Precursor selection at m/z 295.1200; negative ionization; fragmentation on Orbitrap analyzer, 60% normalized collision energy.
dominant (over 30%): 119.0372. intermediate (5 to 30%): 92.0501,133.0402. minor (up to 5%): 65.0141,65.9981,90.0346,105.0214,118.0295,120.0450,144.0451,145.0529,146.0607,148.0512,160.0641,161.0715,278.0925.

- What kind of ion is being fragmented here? [M-H]-
- Neutral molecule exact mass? 296.1273
- Assign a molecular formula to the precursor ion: C16H15N4O2-
- Annotate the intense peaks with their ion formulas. 278.0925 C16H12N3O2-; 146.0607 C9H8NO-; 133.0402 C7H5N2O-; 120.0450 C7H6NO-; 92.0501 C6H6N-
- Looking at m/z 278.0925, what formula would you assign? C16H12N3O2-
- Annotated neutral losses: H3N (ammonia) to 278.0925
- Give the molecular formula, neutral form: C16H16N4O2
- Anyone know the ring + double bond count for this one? 11
- Detected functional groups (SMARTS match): lactam, phenol, aniline nitrogen, benzene ring
- Deduced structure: c1(O)cc(N)c(N=Nc2ccc3c(c2)CCC(=O)N3)cc1C
